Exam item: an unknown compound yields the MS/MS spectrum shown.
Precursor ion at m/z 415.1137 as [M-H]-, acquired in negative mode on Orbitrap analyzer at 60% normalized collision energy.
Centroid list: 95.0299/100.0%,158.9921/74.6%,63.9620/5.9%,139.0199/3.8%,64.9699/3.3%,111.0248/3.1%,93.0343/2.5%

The [M-H]- assignment implies a neutral mass of 415.1137 + 1.0073 = 416.1210 Da.
Accurate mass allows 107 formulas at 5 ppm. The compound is C21H21FN2O4S (+0.9 ppm, 12 rings plus double bonds).
Working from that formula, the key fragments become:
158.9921 C6H4FO2S-, loss of C15H16N2O2
95.0299 C6H4F-, loss of C15H16N2O4S
64.9699 HO2S-, loss of C21H19FN2O2
63.9620 O2S-, loss of C21H20FN2O2
Fragment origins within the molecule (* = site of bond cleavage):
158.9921 *S(=O)(=O)c1ccc(F)cc1
95.0299 *c1ccc(F)cc1
What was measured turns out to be c1cccc2c1c(CC(=O)O)c1n2CC(N(C)S(=O)(=O)c2ccc(F)cc2)CC1, i.e. C21H21FN2O4S.
